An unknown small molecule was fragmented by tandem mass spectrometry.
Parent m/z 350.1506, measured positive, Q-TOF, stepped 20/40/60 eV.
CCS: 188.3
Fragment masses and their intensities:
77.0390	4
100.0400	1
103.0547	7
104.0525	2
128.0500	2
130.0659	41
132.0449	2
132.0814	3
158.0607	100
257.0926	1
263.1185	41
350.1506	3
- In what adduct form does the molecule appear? [M+H]+
- Top-ranked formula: C20H19N3O3
- What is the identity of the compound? 1-methyl-N-{4-[(2-oxo-1,3-oxazolidin-3-yl)methyl]phenyl}-1H-indole-4-carboxamide
- What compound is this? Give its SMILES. Cn1ccc2c(C(=O)Nc3ccc(CN4CCOC4=O)cc3)cccc21
